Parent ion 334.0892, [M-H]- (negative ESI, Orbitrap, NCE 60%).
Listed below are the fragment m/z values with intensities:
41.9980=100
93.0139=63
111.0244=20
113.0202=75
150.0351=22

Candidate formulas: C17H15F2NO4 (-1.3 ppm), C18H16F3NS (+2.7 ppm), C10H12F3N7O3 (+3.3 ppm); 40 CHNOPSFCl formulas within 5 ppm
What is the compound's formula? C17H15F2NO4
Detected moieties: amide, alcohol, benzene ring, aryl fluoride
2D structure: CC(O)(CNC(=O)c1ccc(F)cc1F)c1ccc2c(c1)OCO2
